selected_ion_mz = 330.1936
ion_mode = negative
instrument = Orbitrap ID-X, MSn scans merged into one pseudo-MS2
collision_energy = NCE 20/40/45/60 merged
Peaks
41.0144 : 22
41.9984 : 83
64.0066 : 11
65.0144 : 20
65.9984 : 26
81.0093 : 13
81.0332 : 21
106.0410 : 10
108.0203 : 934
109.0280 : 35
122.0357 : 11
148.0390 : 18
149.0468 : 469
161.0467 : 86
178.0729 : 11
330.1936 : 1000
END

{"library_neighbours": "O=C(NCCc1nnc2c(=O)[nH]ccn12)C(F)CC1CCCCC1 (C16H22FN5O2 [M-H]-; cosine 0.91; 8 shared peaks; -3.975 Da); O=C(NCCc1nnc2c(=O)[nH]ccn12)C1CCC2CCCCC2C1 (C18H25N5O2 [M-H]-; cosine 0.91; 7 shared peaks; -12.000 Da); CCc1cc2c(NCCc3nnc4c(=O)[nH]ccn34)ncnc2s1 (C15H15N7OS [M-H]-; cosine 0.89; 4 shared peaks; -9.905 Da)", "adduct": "[M-H]-", "formula": "C17H25N5O2", "precursor_ion": "C17H24N5O2-", "smiles": "CC(C)C1CCC(C(=O)NCCc2nnc3c(=O)[nH]ccn23)CC1"}
